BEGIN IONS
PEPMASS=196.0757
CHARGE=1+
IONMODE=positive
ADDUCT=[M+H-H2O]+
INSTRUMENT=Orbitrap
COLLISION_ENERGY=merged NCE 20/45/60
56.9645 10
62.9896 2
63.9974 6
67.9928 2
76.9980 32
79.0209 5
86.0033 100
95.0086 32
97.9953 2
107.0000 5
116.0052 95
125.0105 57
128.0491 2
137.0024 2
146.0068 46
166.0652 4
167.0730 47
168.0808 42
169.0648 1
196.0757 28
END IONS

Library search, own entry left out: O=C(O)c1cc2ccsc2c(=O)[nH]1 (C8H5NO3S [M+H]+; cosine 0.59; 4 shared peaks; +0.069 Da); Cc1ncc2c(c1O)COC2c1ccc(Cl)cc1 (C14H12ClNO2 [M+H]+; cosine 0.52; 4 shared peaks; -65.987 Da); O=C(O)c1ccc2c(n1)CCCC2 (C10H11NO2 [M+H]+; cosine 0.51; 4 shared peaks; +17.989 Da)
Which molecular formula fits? C13H11NO2
Can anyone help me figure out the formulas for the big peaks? 168.0808 C12H10N+; 167.0730 C12H9N+; 166.0652 C12H8N+
Any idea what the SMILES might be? O=C(O)c1nc2ccccc2cc1C1CC1
